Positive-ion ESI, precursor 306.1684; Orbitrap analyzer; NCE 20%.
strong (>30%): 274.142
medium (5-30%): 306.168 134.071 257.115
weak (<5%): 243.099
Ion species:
[M+H]+
Candidate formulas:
C8H22F3N7S (+0.6 ppm), C13H19N7O2 (+3.6 ppm), C15H25F2NOS (-4.5 ppm); 9 CHNOPSFCl formulas within 5 ppm
What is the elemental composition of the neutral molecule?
C13H19N7O2
Structural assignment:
n1c(COC)nc2n1CC(NC(=O)Nc1cnn(C)c1)CC2
